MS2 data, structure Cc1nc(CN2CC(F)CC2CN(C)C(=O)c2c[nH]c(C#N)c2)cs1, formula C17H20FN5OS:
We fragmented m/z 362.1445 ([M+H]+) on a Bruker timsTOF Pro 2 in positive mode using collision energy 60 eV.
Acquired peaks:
112.022 (100) C5H6NS+
70.995 (73)
119.024 (22) C6H3N2O+
80.050 (6) C5H6N+
96.081 (6) C6H10N+
91.029 (3) C5H3N2+
94.065 (3) C6H8N+
81.057 (2)
